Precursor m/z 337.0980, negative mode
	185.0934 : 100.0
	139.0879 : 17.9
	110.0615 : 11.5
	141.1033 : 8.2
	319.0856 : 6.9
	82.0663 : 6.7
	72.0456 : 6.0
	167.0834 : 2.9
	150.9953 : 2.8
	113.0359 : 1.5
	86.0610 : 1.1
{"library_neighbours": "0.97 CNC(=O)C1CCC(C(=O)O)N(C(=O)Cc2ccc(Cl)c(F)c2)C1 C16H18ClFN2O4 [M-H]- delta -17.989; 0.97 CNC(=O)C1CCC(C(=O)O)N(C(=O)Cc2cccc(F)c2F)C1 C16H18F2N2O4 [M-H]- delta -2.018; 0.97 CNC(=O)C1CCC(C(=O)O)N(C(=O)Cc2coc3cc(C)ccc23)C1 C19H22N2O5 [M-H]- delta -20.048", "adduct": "[M-H]-", "candidate_formulas": "C12H20F5O3P (-5.2 ppm), C16H19ClN2O4 (+5.7 ppm), C13H23Cl2F3O2 (+7.6 ppm), C14H23FO4S2 (+9.2 ppm); 81 CHNOPSFCl formulas within 10 ppm", "formula": "C16H19ClN2O4", "fragments": "319.0856 C16H16ClN2O3-, 185.0934 C8H13N2O3-, 141.1033 C7H13N2O-, 139.0879 C7H11N2O-, 110.0615 C6H8NO-", "rdbe": "8", "smiles": "C1C(C(=O)NC)CCC(C(=O)O)N1C(=O)Cc1cccc(Cl)c1", "name": "(2S,5S)-1-[2-(3-chlorophenyl)acetyl]-5-(methylcarbamoyl)piperidine-2-carboxylic acid", "instrument": "Bruker timsTOF Pro 2", "collision_energy": "40 eV", "ccs": "178.4"}
